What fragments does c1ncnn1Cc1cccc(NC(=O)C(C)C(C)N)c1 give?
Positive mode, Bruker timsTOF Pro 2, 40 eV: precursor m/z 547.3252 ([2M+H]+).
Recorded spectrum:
high [over 30%]: 231.1251 / 175.0986 / 274.1679 / 162.0911
mid [5 to 30%]: 106.0662 / 205.1343 / 108.0809
low [up to 5%]: 188.1083
